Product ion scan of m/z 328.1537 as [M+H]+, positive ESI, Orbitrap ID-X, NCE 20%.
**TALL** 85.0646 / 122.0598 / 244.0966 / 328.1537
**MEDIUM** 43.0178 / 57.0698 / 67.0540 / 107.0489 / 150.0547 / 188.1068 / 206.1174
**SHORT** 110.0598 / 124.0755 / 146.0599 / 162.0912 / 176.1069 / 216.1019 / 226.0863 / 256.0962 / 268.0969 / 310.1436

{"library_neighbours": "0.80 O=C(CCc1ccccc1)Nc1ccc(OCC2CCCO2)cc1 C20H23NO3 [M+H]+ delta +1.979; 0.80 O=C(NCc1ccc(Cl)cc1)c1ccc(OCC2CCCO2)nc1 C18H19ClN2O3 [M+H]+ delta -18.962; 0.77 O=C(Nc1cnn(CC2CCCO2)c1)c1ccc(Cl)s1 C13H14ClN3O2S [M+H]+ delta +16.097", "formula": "C19H21NO4", "fragments": "244.0966 C14H14NO3+; 122.0598 C7H8NO+; 85.0646 C5H9O+", "smiles": "O=C(COc1ccccc1)Nc1cccc(OCC2CCCO2)c1"}
